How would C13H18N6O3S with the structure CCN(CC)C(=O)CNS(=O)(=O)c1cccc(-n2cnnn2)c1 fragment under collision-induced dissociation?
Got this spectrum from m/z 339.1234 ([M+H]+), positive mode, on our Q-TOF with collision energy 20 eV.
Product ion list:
74.098 166 C4H12N+
100.076 481 C5H10NO+
117.045 268
129.103 51 C6H13N2O+
131.118 59 C6H15N2O+
145.051 63 C7H5N4+
165.013 39
181.007 999
210.034 727
265.111 68
293.107 76
311.117 332
Collision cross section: 248.0
